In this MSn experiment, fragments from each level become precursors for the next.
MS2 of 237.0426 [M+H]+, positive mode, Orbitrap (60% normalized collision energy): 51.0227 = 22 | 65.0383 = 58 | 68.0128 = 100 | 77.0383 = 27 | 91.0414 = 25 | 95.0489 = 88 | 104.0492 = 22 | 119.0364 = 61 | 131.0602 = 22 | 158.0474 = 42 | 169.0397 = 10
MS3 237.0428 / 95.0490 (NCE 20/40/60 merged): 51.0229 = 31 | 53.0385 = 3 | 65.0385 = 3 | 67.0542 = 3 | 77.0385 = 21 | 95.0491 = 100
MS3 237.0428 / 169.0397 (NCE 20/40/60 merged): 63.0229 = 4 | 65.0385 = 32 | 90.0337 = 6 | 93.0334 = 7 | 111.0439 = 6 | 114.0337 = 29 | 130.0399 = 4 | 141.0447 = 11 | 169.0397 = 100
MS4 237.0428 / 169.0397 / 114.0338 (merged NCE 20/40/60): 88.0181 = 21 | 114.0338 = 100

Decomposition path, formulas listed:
C11H10ClN2O2+, minus CH5ClO gives C10H5N2O+, minus C2HNO gives C8H4N+
Formula	C11H9ClN2O2
Class	Pyridazines and derivatives
Smiles	COc1cc(Cl)nn(-c2ccccc2)c1=O
